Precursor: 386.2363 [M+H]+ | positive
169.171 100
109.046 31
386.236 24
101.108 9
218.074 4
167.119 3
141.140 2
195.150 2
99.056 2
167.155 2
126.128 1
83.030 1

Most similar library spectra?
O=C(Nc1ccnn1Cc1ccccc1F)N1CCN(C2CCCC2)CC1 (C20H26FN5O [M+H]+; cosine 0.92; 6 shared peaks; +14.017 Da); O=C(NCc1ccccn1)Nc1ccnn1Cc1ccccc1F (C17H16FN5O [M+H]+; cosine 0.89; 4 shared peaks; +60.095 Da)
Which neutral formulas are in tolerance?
C13H35N7O2S2 (-0.9 ppm), C17H36FNO5S (-2.1 ppm), C15H36ClN5O2S (+3.1 ppm), C21H28FN5O (+3.2 ppm), C18H34F3NO2S (+7.2 ppm); 42 CHNOPSFCl formulas within 10 ppm
Give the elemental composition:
C21H28FN5O
Main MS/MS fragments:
169.171 C10H21N2+; 109.046 C7H6F+; 101.108 C5H13N2+
Assigned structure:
c1(NC(=O)N2CCCN(C3CCCC3)CC2)ccnn1Cc1ccc(F)cc1
Instrument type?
Bruker timsTOF Pro 2
Energy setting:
20/40/60 eV combined
CCS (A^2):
187.0
